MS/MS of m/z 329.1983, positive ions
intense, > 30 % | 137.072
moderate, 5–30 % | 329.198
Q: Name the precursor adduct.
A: [M+H]+
Q: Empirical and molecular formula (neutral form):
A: C18H24N4O2
Q: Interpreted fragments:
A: 137.072 C7H9N2O+
Q: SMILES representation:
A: COc1ccccc1N1CCN(C(=O)c2c(C)nn(C)c2C)CC1
Q: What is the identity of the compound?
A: 1-(2-methoxyphenyl)-4-(1,3,5-trimethyl-1H-pyrazole-4-carbonyl)piperazine
Q: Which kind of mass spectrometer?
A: Bruker timsTOF Pro 2
Q: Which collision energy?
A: 20 eV
Q: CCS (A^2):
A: 184.2
